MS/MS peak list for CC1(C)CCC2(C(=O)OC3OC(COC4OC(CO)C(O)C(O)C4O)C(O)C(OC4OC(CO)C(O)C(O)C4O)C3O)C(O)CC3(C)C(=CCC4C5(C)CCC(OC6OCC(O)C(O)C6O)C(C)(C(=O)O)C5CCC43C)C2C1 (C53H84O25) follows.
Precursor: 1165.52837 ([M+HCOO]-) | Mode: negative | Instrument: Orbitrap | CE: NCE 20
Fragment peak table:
| peak | m/z | Intensity |
| :-: | :-: | :-: |
| 1 | 125.02417 | 20 |
| 2 | 305.08596 | 100 |
| 3 | 633.36273 | 66 |
